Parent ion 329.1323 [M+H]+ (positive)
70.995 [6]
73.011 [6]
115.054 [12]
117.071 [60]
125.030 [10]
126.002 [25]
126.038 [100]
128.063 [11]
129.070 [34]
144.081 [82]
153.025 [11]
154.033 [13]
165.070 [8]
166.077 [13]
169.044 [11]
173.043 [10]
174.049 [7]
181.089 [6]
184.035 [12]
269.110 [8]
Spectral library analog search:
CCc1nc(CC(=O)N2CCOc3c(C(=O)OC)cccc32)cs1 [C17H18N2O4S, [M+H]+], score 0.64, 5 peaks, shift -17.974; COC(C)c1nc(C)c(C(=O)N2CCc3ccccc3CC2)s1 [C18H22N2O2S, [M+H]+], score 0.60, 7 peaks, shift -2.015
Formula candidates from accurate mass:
C11H20N8S2 (-0.6 ppm), C18H20N2O2S (+1.4 ppm), C10H16N8O5 (+2.0 ppm), C10H19ClF2N6O2 (+7.4 ppm); 59 CHNOPSFCl formulas within 10 ppm
What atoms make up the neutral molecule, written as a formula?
C18H20N2O2S
Label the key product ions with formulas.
154.033 C7H8NOS+; 153.025 C7H7NOS+; 144.081 C10H10N+; 129.070 C10H9+; 126.038 C6H8NS+; 126.002 C5H4NOS+; 117.071 C9H9+; 115.054 C9H7+
Translate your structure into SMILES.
COC(C)c1nc(C)c(C(=O)NC2C3Cc4ccccc4C32)s1
Which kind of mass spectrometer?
Bruker timsTOF Pro 2
Which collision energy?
40 eV
Collision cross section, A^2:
181.4
